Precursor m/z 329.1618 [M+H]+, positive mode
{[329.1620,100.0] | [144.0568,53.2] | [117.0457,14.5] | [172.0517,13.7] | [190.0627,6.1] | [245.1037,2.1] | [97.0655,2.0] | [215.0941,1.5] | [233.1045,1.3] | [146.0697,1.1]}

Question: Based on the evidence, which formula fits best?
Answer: C17H20N4O3
Question: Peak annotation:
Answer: 172.0517 C9H6N3O+, 144.0568 C8H6N3+, 117.0457 C7H5N2+
Question: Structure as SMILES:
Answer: c1cnc(-c2ncc[nH]2)cc1C(=O)N1CCOC(C2CCCO2)C1
Question: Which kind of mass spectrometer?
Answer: Bruker timsTOF Pro 2
Question: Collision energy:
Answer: 20/40/60 eV combined
Question: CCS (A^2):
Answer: 172.3
